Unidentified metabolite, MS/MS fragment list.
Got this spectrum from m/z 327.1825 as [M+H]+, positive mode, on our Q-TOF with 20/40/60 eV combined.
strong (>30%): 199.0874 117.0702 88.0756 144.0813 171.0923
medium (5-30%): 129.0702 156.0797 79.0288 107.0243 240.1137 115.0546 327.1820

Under [M+H]+, neutral M equals 327.1825 - 1.0073 = 326.1752 Da.
Within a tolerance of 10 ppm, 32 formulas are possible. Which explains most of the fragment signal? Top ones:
C15H23FN4O3 -0.6 ppm, 62%
C9H24FN8O2P +2.6 ppm, 66%
C18H22N4O2 +2.9 ppm, 94%
C13H23ClN8 +5.5 ppm, 73%
C11H19FN10O +7.6 ppm, 94%
Rather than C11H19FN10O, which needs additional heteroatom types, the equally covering C18H22N4O2 is selected (+2.9 ppm, RDBE 10).
Taking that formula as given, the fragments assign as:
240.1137 C14H14N3O+, loss of morpholine (C4H9NO)
171.0923 C11H11N2+, loss of C7H12N2O2
156.0797 C11H10N+, loss of C7H13N3O2
144.0813 C10H10N+, loss of C8H13N3O2
129.0702 C10H9+, loss of C8H14N4O2
117.0702 C9H9+, loss of C9H14N4O2
107.0243 C5H3N2O+, loss of C13H20N2O
88.0756 C4H10NO+, loss of C14H13N3O
79.0288 C4H3N2+, loss of C14H20N2O2
These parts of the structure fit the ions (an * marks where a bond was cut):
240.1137 *C(CNc1oc(C)nc1C#N)c1ccc(C)cc1
117.0702 *CC(*)c1ccc(C)cc1
107.0243 *c1oc(C)nc1C#N
88.0756 *N1CCOCC1
Identified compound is 2-methyl-5-{[2-(4-methylphenyl)-2-(morpholin-4-yl)ethyl]amino}-1,3-oxazole-4-carbonitrile; C18H22N4O2; Cc1ccc(C(CNc2oc(C)nc2C#N)N2CCOCC2)cc1
